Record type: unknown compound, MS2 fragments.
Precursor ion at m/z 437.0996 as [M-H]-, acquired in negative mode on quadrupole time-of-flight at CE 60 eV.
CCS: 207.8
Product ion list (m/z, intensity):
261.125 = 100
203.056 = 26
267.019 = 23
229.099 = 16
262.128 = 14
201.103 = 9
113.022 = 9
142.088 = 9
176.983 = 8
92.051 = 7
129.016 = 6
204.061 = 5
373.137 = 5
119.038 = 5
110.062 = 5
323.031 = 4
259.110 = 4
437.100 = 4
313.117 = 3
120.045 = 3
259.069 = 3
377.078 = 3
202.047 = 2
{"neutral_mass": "438.1061", "precursor_ion": "C20H19F2N2O5S-", "fragments": "229.099 C13H13N2O2-; 201.103 C12H13N2O-; 113.022 C6H3F2-", "formula": "C20H20F2N2O5S", "rdbe": "11", "groups": "ester; amide; methoxy; aniline nitrogen; sulfonamide; benzene ring; piperidine", "smiles": "c1(S(=O)(=O)Nc2ccc(C(=O)N3CCC(C(=O)OC)CC3)cc2)ccc(F)c(F)c1"}
